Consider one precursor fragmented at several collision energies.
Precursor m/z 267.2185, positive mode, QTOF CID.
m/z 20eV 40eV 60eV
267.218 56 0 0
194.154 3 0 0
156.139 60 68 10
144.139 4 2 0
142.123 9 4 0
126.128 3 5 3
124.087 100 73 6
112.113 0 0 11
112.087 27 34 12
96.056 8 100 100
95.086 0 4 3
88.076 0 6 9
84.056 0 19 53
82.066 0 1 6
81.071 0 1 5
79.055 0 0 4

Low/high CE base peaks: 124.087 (C6H10N3+) / 96.056 (C4H6N3+).
adduct	[M+H]+
fragments	156.139 C9H18NO+; 124.087 C6H10N3+; 112.113 C7H14N+; 112.087 C5H10N3+; 96.056 C4H6N3+; 84.056 C3H6N3+
formula	C14H26N4O
smiles	CCn1nnc(C)c1CN1CC(C)(C)CCC1CO
name	{1-[(1-ethyl-4-methyl-1H-1,2,3-triazol-5-yl)methyl]-5,5-dimethylpiperidin-2-yl}methanol
